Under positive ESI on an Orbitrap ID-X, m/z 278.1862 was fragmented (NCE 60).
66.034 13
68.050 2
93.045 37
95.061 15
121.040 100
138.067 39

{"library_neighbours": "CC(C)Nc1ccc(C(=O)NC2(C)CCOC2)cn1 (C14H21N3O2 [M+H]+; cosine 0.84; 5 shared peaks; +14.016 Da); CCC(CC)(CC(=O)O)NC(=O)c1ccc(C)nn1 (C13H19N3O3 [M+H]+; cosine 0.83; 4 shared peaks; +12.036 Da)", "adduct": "[M+H]+", "neutral_mass": "277.1790", "formula": "C15H23N3O2", "fragments": "138.067 C6H8N3O+, 121.040 C6H5N2O+, 93.045 C5H5N2+", "smiles": "Cc1nnccc1C(=O)NC1(CO)CCCCCCC1"}
